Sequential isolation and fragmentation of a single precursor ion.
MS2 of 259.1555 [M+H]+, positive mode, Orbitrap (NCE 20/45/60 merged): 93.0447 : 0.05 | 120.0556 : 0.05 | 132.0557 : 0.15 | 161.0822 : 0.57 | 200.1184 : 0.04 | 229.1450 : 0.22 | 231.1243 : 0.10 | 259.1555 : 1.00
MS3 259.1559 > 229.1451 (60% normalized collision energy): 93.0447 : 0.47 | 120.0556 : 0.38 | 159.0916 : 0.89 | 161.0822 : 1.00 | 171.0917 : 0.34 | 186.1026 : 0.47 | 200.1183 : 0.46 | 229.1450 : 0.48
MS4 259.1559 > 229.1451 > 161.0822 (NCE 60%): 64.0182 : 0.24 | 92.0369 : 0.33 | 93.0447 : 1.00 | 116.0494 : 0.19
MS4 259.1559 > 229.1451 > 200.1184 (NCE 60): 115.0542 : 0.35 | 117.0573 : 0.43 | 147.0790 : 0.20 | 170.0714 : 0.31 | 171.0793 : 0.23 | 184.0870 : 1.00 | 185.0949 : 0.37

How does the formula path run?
C14H19N4O+ -(CH2O)-> C13H17N4+ -(C5H8)-> C8H9N4+
C14H19N4O+ -(CH2O)-> C13H17N4+ -(CH3N)-> C12H14N3+
formula	C14H18N4O
name	7-{2-methyl-7H-pyrrolo[2,3-d]pyrimidin-4-yl}-1-oxa-7-azaspiro[3.5]nonane
smiles	Cc1nc(N2CCC3(CCO3)CC2)c2cc[nH]c2n1
